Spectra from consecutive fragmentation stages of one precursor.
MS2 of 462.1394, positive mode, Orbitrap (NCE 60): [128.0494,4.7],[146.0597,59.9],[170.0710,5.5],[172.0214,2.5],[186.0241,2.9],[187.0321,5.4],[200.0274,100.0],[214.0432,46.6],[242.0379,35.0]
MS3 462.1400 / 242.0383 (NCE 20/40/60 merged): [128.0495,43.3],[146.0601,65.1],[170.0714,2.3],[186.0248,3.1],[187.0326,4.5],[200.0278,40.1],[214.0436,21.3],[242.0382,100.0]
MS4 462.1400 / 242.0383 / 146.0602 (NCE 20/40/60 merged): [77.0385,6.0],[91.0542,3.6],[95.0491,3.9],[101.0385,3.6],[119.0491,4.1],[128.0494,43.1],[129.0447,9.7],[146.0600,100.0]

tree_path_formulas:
C24H21FN5O2S+, minus C12H13FN2O gives C12H8N3OS+, minus C3N2S gives C9H8NO+
Q: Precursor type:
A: [M+H]+
Q: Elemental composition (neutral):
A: C24H20FN5O2S
Q: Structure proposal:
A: O=C(CSc1nnc2ccc3ccccc3n12)N1CCC(c2noc3ccc(F)cc23)CC1
